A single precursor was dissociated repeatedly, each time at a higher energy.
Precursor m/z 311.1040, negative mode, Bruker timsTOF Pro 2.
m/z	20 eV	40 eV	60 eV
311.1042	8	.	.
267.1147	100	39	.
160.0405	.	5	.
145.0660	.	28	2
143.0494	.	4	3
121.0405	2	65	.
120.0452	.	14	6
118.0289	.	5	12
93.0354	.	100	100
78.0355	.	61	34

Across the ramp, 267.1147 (C16H15N2O2-) is the base peak at the low end and 93.0354 (C6H5O-) at the high end.
1. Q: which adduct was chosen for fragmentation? [M-H]-
2. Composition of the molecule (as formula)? C17H16N2O4
3. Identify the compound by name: 5-[(2,3,4,5-tetrahydro-1-benzoxepin-5-yl)carbamoyl]pyridine-2-carboxylic acid
4. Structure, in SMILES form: O=C(NC1CCCOc2ccccc21)c1ccc(C(=O)O)nc1
